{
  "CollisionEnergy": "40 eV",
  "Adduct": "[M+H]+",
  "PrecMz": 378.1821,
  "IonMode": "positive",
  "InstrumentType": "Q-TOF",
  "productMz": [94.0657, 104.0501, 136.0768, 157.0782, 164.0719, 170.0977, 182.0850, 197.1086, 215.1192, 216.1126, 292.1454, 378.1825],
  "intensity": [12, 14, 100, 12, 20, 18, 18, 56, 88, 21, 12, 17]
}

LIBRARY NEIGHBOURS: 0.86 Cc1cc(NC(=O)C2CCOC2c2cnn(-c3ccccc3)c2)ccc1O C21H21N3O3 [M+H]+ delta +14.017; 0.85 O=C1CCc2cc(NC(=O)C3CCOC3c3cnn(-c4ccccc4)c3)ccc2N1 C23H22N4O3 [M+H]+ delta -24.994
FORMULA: C22H23N3O3
FRAGMENTS: 216.1126 C12H14N3O+, 215.1192 C13H15N2O+, 197.1086 C13H13N2+, 182.0850 C12H10N2+, 170.0977 C12H12N+, 164.0719 C9H10NO2+, 136.0768 C8H10NO+, 104.0501 C7H6N+
NAME: (2S,3S)-N-(4-methoxy-2-methylphenyl)-2-(1-phenyl-1H-pyrazol-4-yl)oxolane-3-carboxamide
SMILES: n1cc(C2OCCC2C(=O)Nc2ccc(OC)cc2C)cn1-c1ccccc1
